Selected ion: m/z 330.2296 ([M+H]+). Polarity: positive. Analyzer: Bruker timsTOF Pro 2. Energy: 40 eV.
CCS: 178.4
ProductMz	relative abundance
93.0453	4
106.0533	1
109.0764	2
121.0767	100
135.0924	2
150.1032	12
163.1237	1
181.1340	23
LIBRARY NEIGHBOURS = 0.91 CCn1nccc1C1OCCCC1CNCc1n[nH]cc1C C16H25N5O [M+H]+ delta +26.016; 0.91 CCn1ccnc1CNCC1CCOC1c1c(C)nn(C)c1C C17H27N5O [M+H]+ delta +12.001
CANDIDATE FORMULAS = C18H27N5O (+2.3 ppm), C16H32N3O2P (-2.7 ppm), C15H31N5OS (-7.9 ppm); 10 CHNOPSFCl formulas within 10 ppm
FORMULA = C18H27N5O
FRAGMENTS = 181.1340 C10H17N2O+; 150.1032 C8H12N3+; 121.0767 C7H9N2+; 93.0453 C5H5N2+
SMILES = CCn1nccc1C1OCCCC1CNC(C)c1nccnc1C
